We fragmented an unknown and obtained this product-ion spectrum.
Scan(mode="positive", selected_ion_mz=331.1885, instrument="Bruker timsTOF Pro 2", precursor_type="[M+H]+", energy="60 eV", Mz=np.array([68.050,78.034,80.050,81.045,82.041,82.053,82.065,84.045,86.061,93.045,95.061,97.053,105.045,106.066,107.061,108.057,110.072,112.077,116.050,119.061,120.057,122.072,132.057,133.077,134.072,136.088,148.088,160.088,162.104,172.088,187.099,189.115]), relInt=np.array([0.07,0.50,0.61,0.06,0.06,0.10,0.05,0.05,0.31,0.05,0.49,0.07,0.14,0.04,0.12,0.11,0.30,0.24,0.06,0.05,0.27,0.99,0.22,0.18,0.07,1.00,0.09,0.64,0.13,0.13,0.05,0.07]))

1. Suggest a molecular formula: C16H22N6O2
2. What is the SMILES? COC1CC(c2nc(C3CC3)n[nH]2)N(Cc2noc(C3CC3)n2)C1
